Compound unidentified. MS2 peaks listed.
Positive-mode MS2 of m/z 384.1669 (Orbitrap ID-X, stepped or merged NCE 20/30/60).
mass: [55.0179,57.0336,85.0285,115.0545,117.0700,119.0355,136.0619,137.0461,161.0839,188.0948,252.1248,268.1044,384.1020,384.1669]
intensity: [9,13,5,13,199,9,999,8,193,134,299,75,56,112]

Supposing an [M+H]+ ion, M works out to 384.1669 - 1.0073 = 383.1596 Da.
Mass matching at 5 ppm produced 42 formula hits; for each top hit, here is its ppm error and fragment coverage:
C10H23FN9O4P +0.4 ppm, 96%
C19H21N5O4 +0.7 ppm, 100%
C16H22FN5O5 -2.3 ppm, 85%
C13H22N9O3P +3.4 ppm, 100%
Parsimony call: C19H21N5O4 (+0.7 ppm, RDBE 12) beats C13H22N9O3P, which covers the fragments equally but needs more heteroatom kinds.
Observed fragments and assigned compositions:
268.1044 C10H14N5O4+, loss of C9H8
252.1248 C14H14N5+, loss of an anhydropentose (C5H8O4)
136.0619 C5H6N5+, loss of C14H16O4; protonated adenine
117.0700 C9H9+, loss of C10H13N5O4
Structural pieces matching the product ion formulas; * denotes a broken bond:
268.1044 *Nc1ncnc2c1ncn2C1OC(CO)C(O)C1O
252.1248 *n1cnc2c(NC3CCc4ccccc43)ncnc21
136.0619 *Nc1ncnc2c1ncn2*
117.0700 *C1CCc2ccccc21
Compound: OCC1OC(n2cnc3c(NC4CCc5ccccc54)ncnc32)C(O)C1O; Formula: C19H21N5O4
